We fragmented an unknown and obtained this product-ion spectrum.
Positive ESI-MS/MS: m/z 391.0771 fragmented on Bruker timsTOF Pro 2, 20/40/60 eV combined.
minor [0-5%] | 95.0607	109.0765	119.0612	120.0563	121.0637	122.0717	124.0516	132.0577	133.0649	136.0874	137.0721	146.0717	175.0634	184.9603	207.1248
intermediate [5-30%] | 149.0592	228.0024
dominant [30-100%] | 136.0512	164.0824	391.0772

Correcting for [M+H]+, the parent compound comes out at 391.0771 - 1.0073 = 390.0698 Da.
Elemental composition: C17H19BrN4O2, +1.8 ppm, RDBE 10.
Which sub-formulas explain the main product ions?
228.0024 C9H11BrNO+, loss of C8H9N3O
207.1248 C10H15N4O+, loss of C7H5BrO
164.0824 C8H10N3O+, loss of C9H10BrNO
136.0512 C6H6N3O+, loss of C11H14BrNO
119.0612 C7H7N2+, loss of C10H13BrN2O2
Output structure Cn1cc(NC(=O)N2CCOc3cc(Br)ccc3C2)c(C2CC2)n1, formula C17H19BrN4O2.
